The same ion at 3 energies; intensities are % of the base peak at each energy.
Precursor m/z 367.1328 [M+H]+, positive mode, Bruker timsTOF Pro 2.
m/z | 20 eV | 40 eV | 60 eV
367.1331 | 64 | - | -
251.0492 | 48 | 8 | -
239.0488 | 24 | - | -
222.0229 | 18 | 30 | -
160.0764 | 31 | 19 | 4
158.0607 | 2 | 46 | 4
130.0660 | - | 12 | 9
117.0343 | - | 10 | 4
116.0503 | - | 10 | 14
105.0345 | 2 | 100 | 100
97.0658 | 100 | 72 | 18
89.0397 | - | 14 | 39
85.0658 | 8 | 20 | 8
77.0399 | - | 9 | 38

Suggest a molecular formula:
C17H22N2O5S
Q: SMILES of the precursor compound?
COCC1(CNS(=O)(=O)c2nc(C)oc2-c2ccccc2)CCCO1
